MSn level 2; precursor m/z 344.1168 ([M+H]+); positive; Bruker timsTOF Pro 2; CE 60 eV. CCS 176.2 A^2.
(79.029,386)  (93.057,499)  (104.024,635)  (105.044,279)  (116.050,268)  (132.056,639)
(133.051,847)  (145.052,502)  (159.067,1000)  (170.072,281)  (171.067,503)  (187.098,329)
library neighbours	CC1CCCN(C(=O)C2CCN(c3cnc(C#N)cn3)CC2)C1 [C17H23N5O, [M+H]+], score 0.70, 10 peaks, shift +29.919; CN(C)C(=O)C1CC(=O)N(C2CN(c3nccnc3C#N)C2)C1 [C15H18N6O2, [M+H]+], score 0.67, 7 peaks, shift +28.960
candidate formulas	C16H17N5O2S (-2.3 ppm), C8H16ClF2N9O2 (+3.4 ppm), C13H19Cl2N7 (+4.7 ppm), C23H18ClN (-9.5 ppm); 68 CHNOPSFCl formulas within 10 ppm
formula	C16H17N5O2S
precursor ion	C16H18N5O2S+
fragments	159.067 C8H7N4+, 133.051 C6H5N4+, 132.056 C7H6N3+
rdbe	11
smiles	N#Cc1nccnc1N1CCCC(S(=O)(=O)Nc2ccccc2)C1
